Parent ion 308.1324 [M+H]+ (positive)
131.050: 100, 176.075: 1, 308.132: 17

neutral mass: 307.1242
candidate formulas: C16H21NO3S (+3.0 ppm), C13H20ClF2N3O (-3.8 ppm), C14H18FN5S (-5.1 ppm), C8H20ClF2N5O3 (+9.3 ppm), C7H20F2N5O4P (+9.9 ppm); 30 CHNOPSFCl formulas within 10 ppm
formula: C16H21NO3S
groups: sulfone, tertiary amine, benzene ring, furan
smiles: CC1(C)CCN(Cc2coc3ccccc23)CCS1(=O)=O
name: 4-[(1-benzofuran-3-yl)methyl]-7,7-dimethyl-1lambda6,4-thiazepane-1,1-dione
instrument: Bruker timsTOF Pro 2
collision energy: 20 eV
ccs: 168.3
